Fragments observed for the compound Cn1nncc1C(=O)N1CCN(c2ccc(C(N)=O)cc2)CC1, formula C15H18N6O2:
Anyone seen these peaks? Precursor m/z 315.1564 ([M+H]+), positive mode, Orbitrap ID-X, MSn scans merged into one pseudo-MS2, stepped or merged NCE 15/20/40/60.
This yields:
# m/z (Th)	rel_int	annotation
82.0286	44	C4H4NO+
91.0541	13
117.0572	10	C8H7N+
118.0412	14	C8H6O+
146.0600	30	C9H8NO+
151.0866	14	C8H11N2O+
189.1023	17	C11H13N2O+
298.1298	100	C15H16N5O2+
